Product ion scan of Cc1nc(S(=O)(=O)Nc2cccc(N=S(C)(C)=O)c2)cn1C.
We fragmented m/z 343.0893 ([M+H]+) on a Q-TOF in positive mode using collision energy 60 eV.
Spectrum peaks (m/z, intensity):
[79.042, 429] [92.050, 199] [94.053, 990] [99.015, 147] [105.045, 370] [106.053, 235] [122.048, 219] [126.025, 313] [133.076, 144] [141.048, 147] [154.020, 1000] [169.044, 177]
